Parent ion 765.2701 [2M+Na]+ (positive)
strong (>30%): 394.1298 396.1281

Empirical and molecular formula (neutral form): C20H22ClN3O2. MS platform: Bruker timsTOF Pro 2. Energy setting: 20/40/60 eV combined. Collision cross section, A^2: 278.5.
